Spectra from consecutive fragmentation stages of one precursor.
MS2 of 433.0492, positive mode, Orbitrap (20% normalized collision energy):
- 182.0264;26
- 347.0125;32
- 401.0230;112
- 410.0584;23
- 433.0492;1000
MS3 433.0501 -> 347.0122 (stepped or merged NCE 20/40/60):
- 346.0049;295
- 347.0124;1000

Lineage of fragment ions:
C17H16F3N2O4S2+ -(CH7FO3)-> C16H9F2N2OS2+
Question: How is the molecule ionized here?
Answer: [M+H]+
Question: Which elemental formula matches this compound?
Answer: C17H15F3N2O4S2
Question: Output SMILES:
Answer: COC(=O)C(C)Sc1nc2c(c(=O)n1-c1ccc(OC(F)(F)F)cc1)SCC2
